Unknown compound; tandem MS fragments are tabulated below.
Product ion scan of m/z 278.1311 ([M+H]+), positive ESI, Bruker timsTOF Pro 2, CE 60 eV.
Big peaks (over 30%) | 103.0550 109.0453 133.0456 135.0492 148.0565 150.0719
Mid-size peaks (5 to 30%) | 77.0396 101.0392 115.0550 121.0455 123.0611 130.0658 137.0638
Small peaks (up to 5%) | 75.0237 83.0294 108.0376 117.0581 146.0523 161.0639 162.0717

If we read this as [M+H]+, the neutral should be 278.1311 - 1.0073 = 277.1238 Da.
Mass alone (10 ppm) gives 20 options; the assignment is C14H16FN3O2, error +4.2 ppm, RDBE 8.
Diagnostic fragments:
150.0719 C9H9FN+, loss of C5H8N2O2
148.0565 C9H7FN+, loss of C5H10N2O2
135.0492 C8H6FN+, loss of C6H11N2O2
133.0456 C9H6F+, loss of C5H11N3O2
109.0453 C7H6F+, loss of C7H11N3O2; fluorobenzyl
Assigned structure Cc1nonc1CN1CCOC(c2cccc(F)c2)C1; molecular formula C14H16FN3O2.
